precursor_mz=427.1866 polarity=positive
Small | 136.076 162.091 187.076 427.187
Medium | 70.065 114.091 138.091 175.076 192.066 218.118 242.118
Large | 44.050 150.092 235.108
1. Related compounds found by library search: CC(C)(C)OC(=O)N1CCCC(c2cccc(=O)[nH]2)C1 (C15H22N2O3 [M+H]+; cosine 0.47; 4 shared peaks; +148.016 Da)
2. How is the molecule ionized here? [M+H]+
3. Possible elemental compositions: C23H26N2O6 (+0.6 ppm), C10H29Cl2FN10O3 (+1.9 ppm), C32H23F (+2.2 ppm), C11H29F2N6O7P (-2.4 ppm); 80 CHNOPSFCl formulas within 5 ppm
4. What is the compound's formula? C23H26N2O6
5. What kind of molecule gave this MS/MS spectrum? Piperidines / Phenylpiperidines
6. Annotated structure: C1(CN2CCC(O)(c3ccc4c(c3)OCO4)CC2)CN(c2ccc(OC)cc2)C(=O)O1
7. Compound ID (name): Panamesine
8. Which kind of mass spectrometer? Orbitrap ID-X
9. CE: 30% (normalized)
